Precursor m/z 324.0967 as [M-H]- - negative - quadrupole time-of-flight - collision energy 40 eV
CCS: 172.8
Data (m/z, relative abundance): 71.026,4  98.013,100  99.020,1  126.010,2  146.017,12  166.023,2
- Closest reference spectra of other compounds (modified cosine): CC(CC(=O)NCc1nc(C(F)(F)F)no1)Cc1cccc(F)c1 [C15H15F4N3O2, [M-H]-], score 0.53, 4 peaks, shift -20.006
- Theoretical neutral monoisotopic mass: 325.1038
- Which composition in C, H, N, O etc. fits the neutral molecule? C15H14F3N3O2
- Note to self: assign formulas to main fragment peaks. 71.026 C2H3N2O-
- What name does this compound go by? N-{[3-(trifluoromethyl)-1,2,4-oxadiazol-5-yl]methyl}-1,2,3,4-tetrahydronaphthalene-1-carboxamide
- What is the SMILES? O=C(NCc1nc(C(F)(F)F)no1)C1CCCc2ccccc21
